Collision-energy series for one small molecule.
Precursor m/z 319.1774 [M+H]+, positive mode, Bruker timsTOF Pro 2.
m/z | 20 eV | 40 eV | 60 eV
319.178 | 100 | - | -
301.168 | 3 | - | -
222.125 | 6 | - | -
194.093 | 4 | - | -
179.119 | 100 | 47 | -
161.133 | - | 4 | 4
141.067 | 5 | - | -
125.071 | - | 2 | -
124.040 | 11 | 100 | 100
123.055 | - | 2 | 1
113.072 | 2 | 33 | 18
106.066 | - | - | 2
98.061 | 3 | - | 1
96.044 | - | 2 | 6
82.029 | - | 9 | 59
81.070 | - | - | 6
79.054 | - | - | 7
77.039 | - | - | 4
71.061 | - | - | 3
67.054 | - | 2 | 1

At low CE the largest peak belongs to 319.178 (C16H23N4O3+); by high CE, 124.040 (C6H6NO2+) is largest.
Q: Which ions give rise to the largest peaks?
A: 179.119 C10H15N2O+, 124.040 C6H6NO2+, 113.072 C5H9N2O+, 82.029 C4H4NO+
Q: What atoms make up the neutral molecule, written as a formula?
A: C16H22N4O3
Q: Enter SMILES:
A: CCc1nnc(CC2CCC(NC(=O)c3nc(C)oc3C)C2)o1
Q: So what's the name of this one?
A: N-[(1S,3R)-3-[(5-ethyl-1,3,4-oxadiazol-2-yl)methyl]cyclopentyl]-2,5-dimethyl-1,3-oxazole-4-carboxamide
